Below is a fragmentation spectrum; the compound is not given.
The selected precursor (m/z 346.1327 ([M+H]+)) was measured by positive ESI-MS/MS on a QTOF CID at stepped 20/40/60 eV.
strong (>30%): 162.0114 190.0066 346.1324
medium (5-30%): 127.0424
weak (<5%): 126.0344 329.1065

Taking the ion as [M+H]+, the neutral mass is 346.1327 - 1.0073 = 345.1254 Da.
My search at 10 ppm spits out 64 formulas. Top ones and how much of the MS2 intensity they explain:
C16H19N5O2S -1.5 ppm, 100%
C18H20ClN3O2 +3.0 ppm, 100%
C17H20N3O3P +3.5 ppm, 100%
C16H16FN5O3 +4.9 ppm, 100%
C14H18F3N5S +5.6 ppm, 100%
Coverage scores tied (C18H20ClN3O2, C16H19N5O2S); formula set to C18H20ClN3O2 (+3.0 ppm, RDBE 10).
Annotated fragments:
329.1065 C18H18ClN2O2+, loss of ammonia (H3N)
190.0066 C10H5ClNO+, loss of C8H16N2O
162.0114 C9H5ClN+, loss of C9H16N2O2
127.0424 C9H5N+, loss of C9H16ClN2O2
Substructures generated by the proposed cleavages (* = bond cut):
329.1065 *C(=O)CCC1CCCN(C(=O)c2cc(Cl)cc3cccnc23)C1
190.0066 *C(=O)c1cc(Cl)cc2cccnc12
162.0114 *c1cc(Cl)cc2cccnc12
127.0424 *c1cc(*)c2ncccc2c1
Record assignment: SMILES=NC(=O)CCC1CCCN(C(=O)c2cc(Cl)cc3cccnc23)C1; formula=C18H20ClN3O2
